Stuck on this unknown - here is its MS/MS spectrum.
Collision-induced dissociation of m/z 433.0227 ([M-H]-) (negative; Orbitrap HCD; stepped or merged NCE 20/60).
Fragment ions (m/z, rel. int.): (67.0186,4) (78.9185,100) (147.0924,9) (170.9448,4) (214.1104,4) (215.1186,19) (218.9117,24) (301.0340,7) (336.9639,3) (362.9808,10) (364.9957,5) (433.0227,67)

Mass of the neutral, [M-H]- basis: 433.0227 + 1.0073 = 434.0300 Da
The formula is C19H19BrN2O3S (0.0 ppm, RDBE 11).
Here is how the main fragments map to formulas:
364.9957 C15H14BrN2O2S-, loss of C4H4O
362.9808 C15H12BrN2O2S-, loss of C4H6O
336.9639 C13H10BrN2O2S-, loss of C6H8O
218.9117 C6H4BrO2S-, loss of C13H14N2O
215.1186 C13H15N2O-, loss of C6H3BrO2S
214.1104 C13H14N2O-, loss of C6H4BrO2S
147.0924 C9H11N2-, loss of C10H7BrO3S
78.9185 Br-, loss of C19H18N2O3S; bromide
67.0186 C4H3O-, loss of C15H15BrN2O2S
Fragment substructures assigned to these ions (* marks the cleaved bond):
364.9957 *N1CCCc2ccc(NS(=O)(=O)c3ccc(Br)cc3)cc21
362.9808 *N1CCCc2ccc(NS(=O)(=O)c3ccc(Br)cc3)cc21
218.9117 *S(=O)(=O)c1ccc(Br)cc1
215.1186 *Nc1ccc2c(c1)N(C(=O)C1CC1)CCC2
Verdict: O=C(C1CC1)N1CCCc2ccc(NS(=O)(=O)c3ccc(Br)cc3)cc21 (formula C19H19BrN2O3S).
